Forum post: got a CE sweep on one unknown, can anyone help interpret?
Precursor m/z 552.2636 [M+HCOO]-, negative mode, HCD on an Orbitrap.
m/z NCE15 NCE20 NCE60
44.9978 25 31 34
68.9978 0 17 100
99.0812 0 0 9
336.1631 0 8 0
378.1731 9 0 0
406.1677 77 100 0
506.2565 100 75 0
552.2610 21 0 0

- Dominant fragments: 506.2565 C27H40NO6S-
- MolecularFormula: C27H41NO6S
- SMILES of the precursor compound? C1(C)C(=O)C(C)(C)C(O)CC(=O)OC(C(C)=Cc2csc(C)n2)CC2OC2(C)CCCC(C)C1O
- Compound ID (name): Epothilone B
